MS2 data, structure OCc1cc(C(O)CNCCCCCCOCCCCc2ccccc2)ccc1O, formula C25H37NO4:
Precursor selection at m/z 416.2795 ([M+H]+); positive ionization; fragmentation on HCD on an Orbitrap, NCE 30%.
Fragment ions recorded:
over 30%: m/z 91.054 / 232.169 / 380.258
5 to 30%: m/z 98.096 / 131.085 / 133.101 / 135.080 / 145.101 / 148.075 / 150.091 / 162.091 / 230.154 / 248.164 / 398.269
up to 5%: m/z 81.070 / 83.085 / 121.065 / 133.065 / 151.075 / 164.107
